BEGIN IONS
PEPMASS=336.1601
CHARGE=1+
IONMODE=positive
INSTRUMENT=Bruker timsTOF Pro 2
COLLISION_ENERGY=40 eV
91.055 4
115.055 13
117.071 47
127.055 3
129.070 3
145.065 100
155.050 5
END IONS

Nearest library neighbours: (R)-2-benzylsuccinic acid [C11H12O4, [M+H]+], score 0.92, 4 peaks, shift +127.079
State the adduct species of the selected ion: [M+H]+
Formulas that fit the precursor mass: C9H24F2N5O4P (-1.7 ppm), C21H21NO3 (+2.0 ppm), C13H25F4NO2S (-4.1 ppm); 42 CHNOPSFCl formulas within 10 ppm
Assigned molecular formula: C21H21NO3
Best-matching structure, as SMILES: O=C(O)C1CN(C(=O)c2cccc3c2CCC3)CC1c1ccccc1
